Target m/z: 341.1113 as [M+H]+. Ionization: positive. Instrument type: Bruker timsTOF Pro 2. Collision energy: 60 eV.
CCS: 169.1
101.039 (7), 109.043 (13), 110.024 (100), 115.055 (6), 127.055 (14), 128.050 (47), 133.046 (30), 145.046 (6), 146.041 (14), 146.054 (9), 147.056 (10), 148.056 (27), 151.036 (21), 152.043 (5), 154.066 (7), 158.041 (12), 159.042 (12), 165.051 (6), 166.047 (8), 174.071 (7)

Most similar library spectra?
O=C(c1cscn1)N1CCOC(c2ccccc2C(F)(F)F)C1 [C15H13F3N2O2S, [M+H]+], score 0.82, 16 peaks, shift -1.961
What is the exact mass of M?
340.1035
Which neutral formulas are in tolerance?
C9H15F3N8OS (-0.4 ppm), C16H15F3N2O3 (+1.6 ppm), C13H22ClF5S (-3.1 ppm), C10H20ClF3N2O5 (+8.1 ppm); 87 CHNOPSFCl formulas within 10 ppm
Elemental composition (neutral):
C16H15F3N2O3
Precursor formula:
C16H16F3N2O3+
Best-matching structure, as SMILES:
Cc1cc(C(=O)N2CCOC(c3ccccc3C(F)(F)F)C2)no1
